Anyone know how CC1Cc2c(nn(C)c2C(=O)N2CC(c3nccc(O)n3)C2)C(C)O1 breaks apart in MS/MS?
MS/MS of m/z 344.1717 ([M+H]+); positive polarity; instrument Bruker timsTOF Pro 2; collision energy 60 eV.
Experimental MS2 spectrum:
strong (>30%): 80.0501 94.0654 121.0769 149.0719
medium (5-30%): 93.0451 93.0582 105.0454 123.0560
Collision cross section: 186.4
